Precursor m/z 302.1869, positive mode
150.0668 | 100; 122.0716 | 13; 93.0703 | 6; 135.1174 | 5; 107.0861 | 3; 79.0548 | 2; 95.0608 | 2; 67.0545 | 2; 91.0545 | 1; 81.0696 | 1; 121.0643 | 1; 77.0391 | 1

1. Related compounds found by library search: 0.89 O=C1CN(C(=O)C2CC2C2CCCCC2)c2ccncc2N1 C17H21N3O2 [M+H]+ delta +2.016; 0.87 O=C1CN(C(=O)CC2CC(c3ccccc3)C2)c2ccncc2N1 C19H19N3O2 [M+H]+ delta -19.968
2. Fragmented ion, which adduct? [M+H]+
3. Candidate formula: C17H23N3O2
4. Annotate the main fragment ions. 150.0668 C7H8N3O+, 135.1174 C10H15+, 122.0716 C6H8N3+, 93.0703 C7H9+
5. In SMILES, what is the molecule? O=C1CN(C(=O)CCCC2CCCCC2)c2ccncc2N1
6. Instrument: Bruker timsTOF Pro 2
7. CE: 40 eV
8. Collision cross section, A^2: 184.9
